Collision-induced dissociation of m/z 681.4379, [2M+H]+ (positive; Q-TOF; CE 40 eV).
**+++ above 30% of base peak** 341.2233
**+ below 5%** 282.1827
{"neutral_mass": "340.2151", "formula": "C21H28N2O2", "fragments": "341.2233 C21H29N2O2+"}
